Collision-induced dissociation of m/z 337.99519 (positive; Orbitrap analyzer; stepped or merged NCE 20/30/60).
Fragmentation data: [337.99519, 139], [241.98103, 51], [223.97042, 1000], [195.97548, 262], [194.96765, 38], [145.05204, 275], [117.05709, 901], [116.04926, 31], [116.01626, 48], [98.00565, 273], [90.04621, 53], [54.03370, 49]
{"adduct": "[M+H]+", "formula": "C13H12BrN3OS", "groups": "amide, pyridine, thiazole, aryl bromide", "smiles": "O=C(NCc1nccs1)c1cc(Br)cnc1C1CC1"}
